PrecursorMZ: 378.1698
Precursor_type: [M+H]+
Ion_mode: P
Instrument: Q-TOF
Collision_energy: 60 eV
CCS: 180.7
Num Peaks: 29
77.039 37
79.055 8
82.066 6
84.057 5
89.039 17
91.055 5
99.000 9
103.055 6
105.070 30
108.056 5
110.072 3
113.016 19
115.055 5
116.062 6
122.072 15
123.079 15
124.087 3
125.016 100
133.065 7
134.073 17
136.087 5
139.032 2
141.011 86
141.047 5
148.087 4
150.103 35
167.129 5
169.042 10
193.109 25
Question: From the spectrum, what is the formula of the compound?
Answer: C18H24ClN5O2
Question: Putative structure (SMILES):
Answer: CCOc1cc(Cl)ccc1CNC(=O)N1CCC(c2nncn2C)CC1
Question: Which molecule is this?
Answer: N-[(4-chloro-2-ethoxyphenyl)methyl]-4-(4-methyl-4H-1,2,4-triazol-3-yl)piperidine-1-carboxamide
